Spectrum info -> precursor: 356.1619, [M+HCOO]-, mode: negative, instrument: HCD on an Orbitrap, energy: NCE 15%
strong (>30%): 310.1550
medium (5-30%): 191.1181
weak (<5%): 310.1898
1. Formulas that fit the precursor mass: C10H23ClFN7O (+0.1 ppm), C18H21N3O2 (+1.0 ppm), C8H19F2N9O2 (+2.3 ppm), C13H22ClN7 (+3.8 ppm), C8H22FN9OS (-4.8 ppm); 14 CHNOPSFCl formulas within 5 ppm
2. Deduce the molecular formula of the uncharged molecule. C18H21N3O2
3. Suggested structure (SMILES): CC(C)(C)N(NC(=O)Nc1ccccc1)C(=O)c1ccccc1
